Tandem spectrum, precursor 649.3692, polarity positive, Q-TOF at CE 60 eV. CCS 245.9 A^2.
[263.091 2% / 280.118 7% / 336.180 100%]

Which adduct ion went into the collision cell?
[2M+Na]+
Neutral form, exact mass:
313.1903
Which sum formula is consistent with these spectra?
C17H23N5O
What's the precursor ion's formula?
C34H46N10NaO2+
What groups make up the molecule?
amide, pyridine, piperidine
SMILES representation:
CC(C)(C)NC(=O)C1CCCCN1c1ccc2nccnc2n1
